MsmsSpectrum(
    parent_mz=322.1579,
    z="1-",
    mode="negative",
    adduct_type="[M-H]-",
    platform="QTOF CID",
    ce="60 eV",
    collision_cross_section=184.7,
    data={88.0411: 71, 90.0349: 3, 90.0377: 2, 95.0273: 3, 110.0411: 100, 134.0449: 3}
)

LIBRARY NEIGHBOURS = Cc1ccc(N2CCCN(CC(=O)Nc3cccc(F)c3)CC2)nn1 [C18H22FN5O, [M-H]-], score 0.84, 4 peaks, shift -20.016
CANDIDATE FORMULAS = C16H22FN3O3 (+2.0 ppm), C14H27FNO4P (-3.1 ppm), C15H27ClFNO3 (-3.6 ppm), C16H25N3O2S (-4.9 ppm), C19H21N3O2 (+5.6 ppm); 29 CHNOPSFCl formulas within 10 ppm
FORMULA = C16H22FN3O3
PRECURSOR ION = C16H21FN3O3-
FRAGMENTS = 110.0411 C6H5FN-, 90.0349 C6H4N-, 88.0411 C3H6NO2-
RDBE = 7
SMILES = CC(NC(=O)C(C)N1CCN(c2ccc(F)cc2)CC1)C(=O)O
